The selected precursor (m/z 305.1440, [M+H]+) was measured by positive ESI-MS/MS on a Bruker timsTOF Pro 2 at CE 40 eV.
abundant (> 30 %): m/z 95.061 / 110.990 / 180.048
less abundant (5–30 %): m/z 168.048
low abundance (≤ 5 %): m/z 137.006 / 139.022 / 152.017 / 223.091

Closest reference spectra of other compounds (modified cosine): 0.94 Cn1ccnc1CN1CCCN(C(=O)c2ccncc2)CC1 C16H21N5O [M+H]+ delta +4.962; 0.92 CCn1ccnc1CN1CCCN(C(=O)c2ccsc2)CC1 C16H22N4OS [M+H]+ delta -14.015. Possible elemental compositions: C15H20N4OS (+3.1 ppm), C13H22FN2O3P (+5.0 ppm), C12H18F2N4O3 (+6.7 ppm), C12H24N4OS2 (-8.0 ppm); 32 CHNOPSFCl formulas within 10 ppm. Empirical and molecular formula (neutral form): C15H20N4OS. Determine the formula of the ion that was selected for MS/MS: C15H21N4OS+. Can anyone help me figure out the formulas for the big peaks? 223.091 C11H15N2OS+; 180.048 C9H10NOS+; 168.048 C8H10NOS+; 110.990 C5H3OS+; 95.061 C5H7N2+. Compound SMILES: c1(CN2CCCN(C(=O)c3ccsc3)CC2)nccn1C.
